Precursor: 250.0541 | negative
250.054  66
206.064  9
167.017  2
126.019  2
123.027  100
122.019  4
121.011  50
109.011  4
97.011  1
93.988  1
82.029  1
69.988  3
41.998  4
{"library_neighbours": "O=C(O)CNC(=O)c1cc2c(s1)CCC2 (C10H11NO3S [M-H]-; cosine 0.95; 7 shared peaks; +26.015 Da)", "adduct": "[M-H]-", "formula": "C12H13NO3S", "smiles": "N(C(=O)c1cc2c(s1)CCC2)C1(C(=O)O)CC1", "instrument": "Orbitrap ID-X", "collision_energy": "merged NCE 20/30/60"}
